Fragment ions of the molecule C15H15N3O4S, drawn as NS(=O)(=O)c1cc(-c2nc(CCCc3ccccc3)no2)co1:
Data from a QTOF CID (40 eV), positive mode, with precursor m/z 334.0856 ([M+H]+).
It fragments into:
    82.029 / 2
    83.013 / 9
    91.055 / 10
    112.041 / 2
    115.054 / 6
    116.051 / 4
    117.071 / 19
    120.081 / 2
    127.055 / 10
    130.981 / 3
    143.074 / 7
    144.081 / 31
    145.066 / 3
    156.960 / 9
    161.108 / 12
    173.003 / 2
    173.986 / 100
    175.982 / 4
CCS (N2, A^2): 171.9
